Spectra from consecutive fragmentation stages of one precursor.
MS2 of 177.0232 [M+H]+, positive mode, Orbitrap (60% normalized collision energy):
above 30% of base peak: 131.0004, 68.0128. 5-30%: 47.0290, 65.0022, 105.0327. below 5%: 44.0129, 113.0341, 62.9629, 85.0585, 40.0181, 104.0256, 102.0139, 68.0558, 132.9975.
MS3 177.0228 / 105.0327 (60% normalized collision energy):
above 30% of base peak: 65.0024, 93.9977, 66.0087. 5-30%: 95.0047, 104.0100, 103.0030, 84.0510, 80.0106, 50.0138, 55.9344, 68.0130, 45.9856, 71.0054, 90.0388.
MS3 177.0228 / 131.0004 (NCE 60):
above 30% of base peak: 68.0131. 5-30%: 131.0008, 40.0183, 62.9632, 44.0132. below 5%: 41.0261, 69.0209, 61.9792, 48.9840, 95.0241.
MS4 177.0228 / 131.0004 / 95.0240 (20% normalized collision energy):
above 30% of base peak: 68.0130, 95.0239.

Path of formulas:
C6H7ClFN2O+, minus C2H3F gives C4H4ClN2O+, minus ClH gives C4H3N2O+
{"formula": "C6H6ClFN2O", "smiles": "FCCOc1cnnc(Cl)c1"}
